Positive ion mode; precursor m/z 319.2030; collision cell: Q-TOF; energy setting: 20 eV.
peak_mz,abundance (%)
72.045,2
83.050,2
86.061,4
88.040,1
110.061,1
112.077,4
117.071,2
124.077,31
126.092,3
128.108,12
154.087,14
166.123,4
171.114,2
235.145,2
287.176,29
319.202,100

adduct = [M+H]+
neutral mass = 318.1943
precursor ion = C18H27N2O3+
fragments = 287.176 C17H23N2O2+; 154.087 C8H12NO2+; 124.077 C7H10NO+
neutral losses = CH4O (methanol) to 287.176
formula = C18H26N2O3
groups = methoxy; urea; benzene ring; morpholine
name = 3-cyclopropyl-N-(1-methoxy-3-phenylpropan-2-yl)morpholine-4-carboxamide
smiles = COCC(Cc1ccccc1)NC(=O)N1CCOCC1C1CC1
